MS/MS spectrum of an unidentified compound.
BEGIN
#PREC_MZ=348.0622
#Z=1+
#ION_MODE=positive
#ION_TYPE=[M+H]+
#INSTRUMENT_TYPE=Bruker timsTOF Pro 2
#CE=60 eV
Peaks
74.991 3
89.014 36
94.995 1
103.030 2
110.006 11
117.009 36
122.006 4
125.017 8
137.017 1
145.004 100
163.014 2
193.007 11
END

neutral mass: 347.0540
precursor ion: C16H12F2N3O2S+
fragments: 145.004 C7HN2O2+; 117.009 C6HN2O+; 110.006 C5H4NS+
formula: C16H11F2N3O2S
rdbe: 12
groups: amide, nitrile, thioether, benzene ring, pyridine, aryl fluoride
smiles: CSc1[nH]c(=O)c(C(=O)N2CCc3c(F)cc(F)cc32)cc1C#N
